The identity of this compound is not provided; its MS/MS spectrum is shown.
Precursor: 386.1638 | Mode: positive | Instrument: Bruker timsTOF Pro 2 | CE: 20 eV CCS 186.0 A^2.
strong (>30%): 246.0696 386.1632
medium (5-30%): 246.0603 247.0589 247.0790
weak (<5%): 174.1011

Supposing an [M+H-NH3]+ ion, M works out to 386.1638 + 16.0193 = 402.1831 Da.
formula_candidates=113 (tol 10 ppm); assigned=C19H26N6O2S; error=-1.8 ppm; rdbe=10
Explained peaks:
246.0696 C12H12N3OS+, loss of C7H12N2O
174.1011 C10H12N3+, loss of C9H12N2O2S
Solution: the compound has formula C19H26N6O2S and SMILES CCc1ccccc1-n1cnnc1SCC(=O)N1CCCC(CNC(N)=O)C1.
